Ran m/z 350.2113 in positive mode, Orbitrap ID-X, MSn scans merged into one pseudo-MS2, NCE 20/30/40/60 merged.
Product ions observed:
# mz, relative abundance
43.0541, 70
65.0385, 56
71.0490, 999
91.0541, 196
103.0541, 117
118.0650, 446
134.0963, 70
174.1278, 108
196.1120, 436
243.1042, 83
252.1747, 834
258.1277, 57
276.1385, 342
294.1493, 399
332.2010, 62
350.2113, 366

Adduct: [M+H]+
Fragments: 294.1493 C19H20NO2+; 276.1385 C19H18NO+; 252.1747 C18H22N+; 196.1120 C14H14N+; 118.0650 C8H8N+; 103.0541 C8H7+; 91.0541 C7H7+; 71.0490 C4H7O+
Formula: C23H27NO2
Smiles: CC1(c2ccccc2)CC(C)(C)N(C(=O)C2CCCO2)c2ccccc21
